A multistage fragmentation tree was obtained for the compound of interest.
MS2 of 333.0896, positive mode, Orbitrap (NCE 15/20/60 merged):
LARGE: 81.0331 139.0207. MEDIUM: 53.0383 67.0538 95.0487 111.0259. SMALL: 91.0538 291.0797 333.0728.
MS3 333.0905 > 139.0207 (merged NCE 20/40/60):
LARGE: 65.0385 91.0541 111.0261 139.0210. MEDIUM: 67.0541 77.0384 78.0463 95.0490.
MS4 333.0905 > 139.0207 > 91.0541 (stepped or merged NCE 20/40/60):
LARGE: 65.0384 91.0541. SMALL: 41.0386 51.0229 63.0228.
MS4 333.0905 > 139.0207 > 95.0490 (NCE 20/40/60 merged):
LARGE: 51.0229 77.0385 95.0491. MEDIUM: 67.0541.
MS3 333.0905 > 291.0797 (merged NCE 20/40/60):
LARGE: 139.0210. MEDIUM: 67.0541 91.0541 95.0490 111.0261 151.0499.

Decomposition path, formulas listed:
C16H17N2O4S+ -(C9H10N2O3)-> C7H7OS+ -(OS)-> C7H7+
C16H17N2O4S+ -(C9H10N2O3)-> C7H7OS+ -(CS)-> C6H7O+
C16H17N2O4S+ -(C2H2O)-> C14H15N2O3S+
Adduct	[M+H]+
Formula	C16H16N2O4S
Smiles	Cc1ccc(S(=O)(=O)c2nc(C)oc2NCc2ccco2)cc1
